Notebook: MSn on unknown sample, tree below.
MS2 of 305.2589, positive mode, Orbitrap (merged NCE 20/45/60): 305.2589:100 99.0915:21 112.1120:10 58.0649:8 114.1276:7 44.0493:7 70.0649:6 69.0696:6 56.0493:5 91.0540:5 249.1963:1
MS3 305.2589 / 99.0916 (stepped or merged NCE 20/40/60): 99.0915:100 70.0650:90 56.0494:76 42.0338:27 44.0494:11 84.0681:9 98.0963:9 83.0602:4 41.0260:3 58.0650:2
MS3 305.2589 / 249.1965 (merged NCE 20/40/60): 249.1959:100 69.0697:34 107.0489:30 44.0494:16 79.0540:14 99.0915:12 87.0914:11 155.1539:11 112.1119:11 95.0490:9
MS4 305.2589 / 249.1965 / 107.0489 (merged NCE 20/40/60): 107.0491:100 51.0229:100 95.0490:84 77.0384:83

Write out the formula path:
C19H33N2O+, minus C14H22O gives C5H11N2+
C19H33N2O+, minus C4H8 gives C15H25N2O+, minus C8H18N2 gives C7H7O+
What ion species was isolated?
[M+H]+
What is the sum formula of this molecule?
C19H32N2O
Molecular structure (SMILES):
CC(C)(C)c1ccccc1OCCCCCN1CCNCC1
